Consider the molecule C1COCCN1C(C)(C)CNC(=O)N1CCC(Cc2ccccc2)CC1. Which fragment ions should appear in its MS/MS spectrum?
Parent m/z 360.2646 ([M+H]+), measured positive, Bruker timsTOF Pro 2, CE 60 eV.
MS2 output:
S > 30 %: [91.0545 [C7H7+] / 117.0703 [C9H9+]]
M 5–30 %: [88.0760 [C4H10NO+] / 115.0548 [C9H7+] / 129.0703 [C10H9+] / 131.0861 [C10H11+]]
W ≤ 5 %: [105.0703 [C8H9+] / 157.1024 [C12H13+] / 176.1441 [C12H18N+] / 202.1229 [C13H16NO+]]
